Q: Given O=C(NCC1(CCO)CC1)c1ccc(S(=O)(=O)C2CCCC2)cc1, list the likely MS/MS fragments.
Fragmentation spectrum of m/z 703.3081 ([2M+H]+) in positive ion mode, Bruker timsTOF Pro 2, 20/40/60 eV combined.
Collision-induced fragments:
99.0815; 71 = C6H11O+,
186.0227; 65 = C7H8NO3S+,
237.0588; 206 = C12H13O3S+,
254.0856; 236 = C12H16NO3S+,
322.1483; 113 = C17H24NO3S+,
352.1590; 999 = C18H26NO4S+
CCS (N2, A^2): 263.5
